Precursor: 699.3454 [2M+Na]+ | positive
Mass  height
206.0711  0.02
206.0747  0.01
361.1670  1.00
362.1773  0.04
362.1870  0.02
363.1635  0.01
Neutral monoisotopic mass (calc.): 338.1776
Write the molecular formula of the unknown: C16H26N4O2S
Determine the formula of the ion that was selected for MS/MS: C32H52N8NaO4S2+
Annotate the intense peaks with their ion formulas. 361.1670 C16H26N4NaO2S+
Structure, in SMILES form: COC1CC(NC(=O)N2CCCN(c3nccs3)CC2)C1(C)C
Instrument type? Bruker timsTOF Pro 2
Energy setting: 60 eV
CCS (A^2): 254.3
